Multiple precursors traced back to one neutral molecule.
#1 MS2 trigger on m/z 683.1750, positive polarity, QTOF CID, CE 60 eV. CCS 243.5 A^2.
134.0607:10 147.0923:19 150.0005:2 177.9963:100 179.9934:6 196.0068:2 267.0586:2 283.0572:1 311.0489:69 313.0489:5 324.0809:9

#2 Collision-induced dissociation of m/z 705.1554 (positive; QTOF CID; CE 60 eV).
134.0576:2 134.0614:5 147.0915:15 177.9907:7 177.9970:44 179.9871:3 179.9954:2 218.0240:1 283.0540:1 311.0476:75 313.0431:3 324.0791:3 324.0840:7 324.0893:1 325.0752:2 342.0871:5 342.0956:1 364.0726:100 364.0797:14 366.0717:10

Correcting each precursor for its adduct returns 341.0839 from 683.1750 as [2M+H]+, 341.0831 from 705.1554 as [2M+Na]+.
formula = C17H15N3O3S
fragments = from the [2M+H]+ precursor, 177.9963 C8H4NO2S+; 147.0923 C9H11N2+; 134.0607 C8H8NO+
smiles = c1occc1-c1nc(C(=O)Nc2cc(C(=O)NC)ccc2C)cs1
name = 2-(furan-3-yl)-N-[2-methyl-5-(methylcarbamoyl)phenyl]-1,3-thiazole-4-carboxamide
